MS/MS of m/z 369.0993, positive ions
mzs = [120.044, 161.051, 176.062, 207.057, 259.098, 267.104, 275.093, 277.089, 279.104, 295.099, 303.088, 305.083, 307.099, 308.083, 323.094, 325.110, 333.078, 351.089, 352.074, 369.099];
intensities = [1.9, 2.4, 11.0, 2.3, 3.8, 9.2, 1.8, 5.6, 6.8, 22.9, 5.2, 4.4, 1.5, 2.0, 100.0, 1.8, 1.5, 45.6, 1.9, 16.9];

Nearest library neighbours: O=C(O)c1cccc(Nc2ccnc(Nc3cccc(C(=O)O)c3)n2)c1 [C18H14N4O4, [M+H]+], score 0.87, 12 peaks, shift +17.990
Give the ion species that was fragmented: [M+H]+
Theoretical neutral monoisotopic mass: 368.0921
Write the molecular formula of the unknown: C18H13FN4O4
Label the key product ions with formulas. 351.089 C18H12FN4O3+; 323.094 C17H12FN4O2+; 295.099 C16H12FN4O+
Structural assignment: O=C(O)c1ccc(Nc2nc(Nc3cccc(C(=O)O)c3)ncc2F)cc1
Instrument: Orbitrap ID-X
Which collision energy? NCE 45
